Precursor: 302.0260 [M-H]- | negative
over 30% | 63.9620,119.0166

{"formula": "C12H14ClNO4S", "fragments": "119.0166 C4H7O2S-, 63.9620 O2S-", "smiles": "O=C(O)C(NS(=O)(=O)CC1CC1)c1ccc(Cl)cc1", "instrument": "Orbitrap ID-X", "collision_energy": "NCE 15/20/60 merged"}
